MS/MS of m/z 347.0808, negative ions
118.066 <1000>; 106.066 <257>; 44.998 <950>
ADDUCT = [M+Cl]-
CANDIDATE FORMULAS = C17H16N2O4 (+1.3 ppm), C9H17F5N2O4 (+1.8 ppm), C10H13F5N6 (-2.5 ppm), C15H21O5P (-4.0 ppm); 23 CHNOPSFCl formulas within 5 ppm
FORMULA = C17H16N2O4
FRAGMENTS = 118.066 C8H8N-; 106.066 C7H8N-; 44.998 CHO2-
SMILES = O=C(Nc1ccccc1)OCC1CN(c2ccccc2)C(=O)O1
INSTRUMENT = Orbitrap ID-X
COLLISION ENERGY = NCE 60%
